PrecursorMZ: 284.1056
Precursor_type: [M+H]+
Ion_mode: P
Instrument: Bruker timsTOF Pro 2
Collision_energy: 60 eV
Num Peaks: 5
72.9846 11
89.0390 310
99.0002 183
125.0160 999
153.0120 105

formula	C14H18ClNO3
smiles	C1C(OC)CN(C(=O)c2ccc(Cl)cc2C)C1CO
name	[(2S,4S)-1-(4-chloro-2-methylbenzoyl)-4-methoxypyrrolidin-2-yl]methanol
